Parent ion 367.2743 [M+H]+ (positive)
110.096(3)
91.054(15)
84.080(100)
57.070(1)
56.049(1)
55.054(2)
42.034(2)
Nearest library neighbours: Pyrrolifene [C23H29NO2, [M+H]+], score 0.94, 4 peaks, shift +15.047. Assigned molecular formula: C24H34N2O. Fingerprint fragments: 91.054 = benzyl/tropylium. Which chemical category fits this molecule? Benzenoids > Benzene and substituted derivatives > Phenylmethylamines. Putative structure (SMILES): CC(C)COCC(CN(Cc1ccccc1)c1ccccc1)N1CCCC1. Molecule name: bepridil. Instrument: Orbitrap ID-X. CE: NCE 60%.
